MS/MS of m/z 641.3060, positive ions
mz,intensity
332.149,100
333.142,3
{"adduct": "[2M+Na]+", "formula": "C17H19N5O", "precursor_ion": "C34H38N10NaO2+", "smiles": "Cc1ccc(N2CCCC(Nc3nc4ccccc4o3)C2)nn1", "instrument": "Bruker timsTOF Pro 2", "collision_energy": "20 eV", "ccs": "234.0"}
